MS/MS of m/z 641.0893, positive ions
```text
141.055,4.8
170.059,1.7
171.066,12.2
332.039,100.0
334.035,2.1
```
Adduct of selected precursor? [2M+Na]+
So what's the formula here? C14H15NO3S2
What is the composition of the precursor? C28H30N2NaO6S4+
Proposed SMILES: Cc1ccc(S(=O)(=O)N2c3ccccc3CC2CO)s1
Instrument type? Bruker timsTOF Pro 2
Energy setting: 40 eV
CCS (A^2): 234.1
